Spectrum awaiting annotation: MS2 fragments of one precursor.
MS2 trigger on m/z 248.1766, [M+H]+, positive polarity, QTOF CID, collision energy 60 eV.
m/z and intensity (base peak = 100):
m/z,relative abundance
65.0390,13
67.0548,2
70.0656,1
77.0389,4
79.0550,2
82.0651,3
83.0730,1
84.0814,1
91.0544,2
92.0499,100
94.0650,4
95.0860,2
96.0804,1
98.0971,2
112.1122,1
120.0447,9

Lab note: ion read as [M+H]+, so M = 248.1766 - 1.0073 = 247.1693 Da.
Against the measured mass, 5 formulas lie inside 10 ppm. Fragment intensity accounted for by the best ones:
C11H22FN3O2 -1.1 ppm, 11%
C12H26NO2P -3.2 ppm, 10%
C14H21N3O +3.5 ppm, 100%
C7H18FN9 +9.7 ppm, 28%
Formula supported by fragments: C14H21N3O, +3.5 ppm, RDBE 6.
Major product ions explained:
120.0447 C7H6NO+, loss of C7H16N2
94.0650 C6H8N+, loss of C8H14N2O
92.0499 C6H6N+, loss of C8H16N2O
77.0389 C6H5+, loss of C8H17N3O
65.0390 C5H5+, loss of C9H17N3O
Thus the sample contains 1-[3-methyl-1-(5-methylpyridine-3-carbonyl)piperidin-2-yl]methanamine (C14H21N3O), drawn as Cc1cncc(C(=O)N2CCCC(C)C2CN)c1.
